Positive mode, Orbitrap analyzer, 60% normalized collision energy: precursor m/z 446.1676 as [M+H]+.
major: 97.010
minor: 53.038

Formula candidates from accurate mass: C13H28F5N5O2S2 (-0.3 ppm), C21H27N5O2S2 (-0.7 ppm), C18H31ClF3N3S2 (+0.7 ppm), C16H27F3N3O6P (+3.1 ppm); 101 CHNOPSFCl formulas within 5 ppm
MolecularFormula: C21H27N5O2S2
Which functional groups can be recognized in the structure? amide; thioether; thiophene; pyrazole; pyrimidine
Tentative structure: CCn1nc(C)c2nc(SCC(=O)NC3CCCCC3)n(Cc3cccs3)c(=O)c21
